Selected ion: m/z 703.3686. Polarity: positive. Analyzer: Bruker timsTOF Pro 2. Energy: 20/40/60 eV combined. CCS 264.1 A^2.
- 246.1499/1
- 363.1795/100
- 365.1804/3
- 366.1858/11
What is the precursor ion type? [2M+Na]+. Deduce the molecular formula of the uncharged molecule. C19H24N4O2. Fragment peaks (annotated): 363.1795 C19H24N4NaO2+. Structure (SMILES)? Cc1cccc(OCCN2CCC(C(=O)Nc3ncccn3)CC2)c1.
